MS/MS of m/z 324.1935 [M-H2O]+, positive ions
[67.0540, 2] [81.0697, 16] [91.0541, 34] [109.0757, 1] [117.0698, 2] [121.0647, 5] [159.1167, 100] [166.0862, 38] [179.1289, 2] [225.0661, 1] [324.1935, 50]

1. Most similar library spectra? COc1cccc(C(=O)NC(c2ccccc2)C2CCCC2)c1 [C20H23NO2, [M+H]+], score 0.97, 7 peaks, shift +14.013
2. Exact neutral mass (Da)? 342.2056
3. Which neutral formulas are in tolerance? C14H27ClN8 (-0.3 ppm), C18H30O6 (+1.1 ppm), C19H26N4O2 (-2.8 ppm), C12H31N4O5P (+4.1 ppm); 18 CHNOPSFCl formulas within 5 ppm
4. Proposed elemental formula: C19H26N4O2
5. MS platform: Orbitrap ID-X
6. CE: NCE 20%
